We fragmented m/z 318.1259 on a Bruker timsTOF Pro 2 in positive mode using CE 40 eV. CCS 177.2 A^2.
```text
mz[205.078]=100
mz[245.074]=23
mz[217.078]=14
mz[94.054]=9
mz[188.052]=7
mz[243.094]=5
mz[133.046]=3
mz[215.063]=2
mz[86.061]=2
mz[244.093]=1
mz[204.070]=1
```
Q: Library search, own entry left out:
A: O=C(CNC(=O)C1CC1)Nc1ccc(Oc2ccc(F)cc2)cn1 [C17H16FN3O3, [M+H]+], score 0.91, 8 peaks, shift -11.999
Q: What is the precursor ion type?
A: [M+H]+
Q: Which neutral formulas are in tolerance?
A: C10H24ClN3O4S (+3.2 ppm), C16H16FN3O3 (+3.3 ppm), C12H15N9S (+4.8 ppm), C16H16F5N (-5.3 ppm), C12H20F4NO2P (+5.8 ppm); 51 CHNOPSFCl formulas within 10 ppm
Q: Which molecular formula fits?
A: C16H16FN3O3
Q: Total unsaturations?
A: 10
Q: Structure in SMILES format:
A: CCC(=O)NCC(=O)Nc1ccc(Oc2ccc(F)cc2)cn1
